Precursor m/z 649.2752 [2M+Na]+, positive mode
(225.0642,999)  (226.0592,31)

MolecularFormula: C17H19N3O3. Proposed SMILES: Cc1cc(C(=O)N2CCCCC2C(=O)O)nn1-c1ccccc1. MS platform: Bruker timsTOF Pro 2. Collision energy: 60 eV. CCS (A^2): 248.1.
